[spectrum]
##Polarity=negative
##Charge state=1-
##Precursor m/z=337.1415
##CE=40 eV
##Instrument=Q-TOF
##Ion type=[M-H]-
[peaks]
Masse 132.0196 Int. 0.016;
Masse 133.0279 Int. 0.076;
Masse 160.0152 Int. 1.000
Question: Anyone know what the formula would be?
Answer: C17H18N6O2
Question: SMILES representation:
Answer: Cc1noc2ncc(NC(=O)C3CCN(c4cnccn4)CC3)cc12
Question: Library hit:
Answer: N-{3-methyl-[1,2]oxazolo[5,4-b]pyridin-5-yl}-1-(pyrazin-2-yl)piperidine-4-carboxamide
